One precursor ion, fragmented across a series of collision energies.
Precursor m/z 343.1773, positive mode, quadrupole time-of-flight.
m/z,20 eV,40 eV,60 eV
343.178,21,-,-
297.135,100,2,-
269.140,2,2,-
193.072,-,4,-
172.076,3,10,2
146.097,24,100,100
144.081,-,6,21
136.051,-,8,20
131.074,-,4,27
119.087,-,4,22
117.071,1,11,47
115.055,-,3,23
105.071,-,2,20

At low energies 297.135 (C16H17N4O2+) dominates the spectrum; 146.097 (C10H12N+) does so at high energies.
adduct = [M+H]+
fragments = 297.135 C16H17N4O2+, 172.076 C11H10NO+, 146.097 C10H12N+, 144.081 C10H10N+, 136.051 C6H6N3O+, 131.074 C9H9N+, 119.087 C9H11+, 117.071 C9H9+
formula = C18H22N4O3
smiles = CCOC(=O)c1cnn(C)c1NC(=O)CN1CCc2ccccc2C1
